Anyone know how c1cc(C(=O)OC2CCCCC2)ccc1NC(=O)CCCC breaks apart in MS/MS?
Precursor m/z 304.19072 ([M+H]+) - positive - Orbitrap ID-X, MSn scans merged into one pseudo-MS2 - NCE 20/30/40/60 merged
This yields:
m/z: 51.02291; 55.05410; 57.06989; 77.03851; 83.08508; 85.06479; 94.06512; 95.04911; 138.05484; 178.12249; 222.11246; 304.19007
height: 0.15; 0.21; 0.36; 0.15; 0.21; 0.07; 1.00; 0.10; 0.27; 0.11; 0.96; 0.74
